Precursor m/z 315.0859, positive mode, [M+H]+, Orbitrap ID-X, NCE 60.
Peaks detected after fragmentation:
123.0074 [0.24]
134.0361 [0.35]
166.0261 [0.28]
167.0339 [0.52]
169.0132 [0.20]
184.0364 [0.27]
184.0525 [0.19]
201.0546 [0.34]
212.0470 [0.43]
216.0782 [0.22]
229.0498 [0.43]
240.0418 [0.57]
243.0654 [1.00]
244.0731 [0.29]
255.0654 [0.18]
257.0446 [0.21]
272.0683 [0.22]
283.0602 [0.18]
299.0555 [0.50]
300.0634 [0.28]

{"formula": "C17H14O6", "name": "Odoratin", "smiles": "COc1ccc(-c2coc3cc(O)c(OC)cc3c2=O)cc1O"}
